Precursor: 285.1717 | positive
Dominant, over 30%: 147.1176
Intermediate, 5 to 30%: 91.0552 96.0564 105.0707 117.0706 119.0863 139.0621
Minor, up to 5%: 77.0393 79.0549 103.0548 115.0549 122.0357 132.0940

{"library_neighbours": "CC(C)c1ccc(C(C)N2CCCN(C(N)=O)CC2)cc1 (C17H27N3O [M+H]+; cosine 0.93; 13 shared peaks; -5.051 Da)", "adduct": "[M+H]+", "formula": "C16H20N4O", "precursor_ion": "C16H21N4O+", "fragments": "147.1176 C11H15+, 139.0621 C5H7N4O+, 117.0706 C9H9+, 105.0707 C8H9+, 96.0564 C4H6N3+", "diagnostic_ions": "91.0552 = benzyl/tropylium", "rdbe": "9", "name": "3-{1-[4-(propan-2-yl)phenyl]ethyl}-1-(pyridazin-3-yl)urea", "smiles": "CC(C)c1ccc(C(C)NC(=O)Nc2cccnn2)cc1", "instrument": "Bruker timsTOF Pro 2", "collision_energy": "20/40/60 eV combined", "ccs": "168.4"}
